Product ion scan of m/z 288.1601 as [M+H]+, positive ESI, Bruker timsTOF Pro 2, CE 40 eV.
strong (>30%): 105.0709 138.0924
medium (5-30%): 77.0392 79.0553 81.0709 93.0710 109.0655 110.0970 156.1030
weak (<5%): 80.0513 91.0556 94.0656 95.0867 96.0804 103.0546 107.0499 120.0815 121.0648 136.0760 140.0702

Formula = C17H21NO3
Smiles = Cc1ccccc1CC(=O)N1CCC2(CC1)CC2C(=O)O
